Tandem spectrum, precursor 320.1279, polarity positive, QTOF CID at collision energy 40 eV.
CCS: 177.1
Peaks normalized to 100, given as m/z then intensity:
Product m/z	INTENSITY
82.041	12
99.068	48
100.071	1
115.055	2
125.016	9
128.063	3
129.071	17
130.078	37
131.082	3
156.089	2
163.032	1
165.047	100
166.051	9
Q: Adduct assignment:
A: [M+H]+
Q: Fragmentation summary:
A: 165.047 C10H10Cl+, 130.078 C10H10+, 129.071 C10H9+, 99.068 C3H7N4+, 82.041 C3H4N3+
Q: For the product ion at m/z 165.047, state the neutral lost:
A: C5H9N5O
Q: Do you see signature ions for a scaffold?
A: 125.016 = chlorobenzyl
Q: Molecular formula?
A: C15H18ClN5O
Q: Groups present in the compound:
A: urea, benzene ring, aryl chloride
Q: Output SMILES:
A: CNC(=O)NCc1cn(C2CCCc3ccc(Cl)cc32)nn1
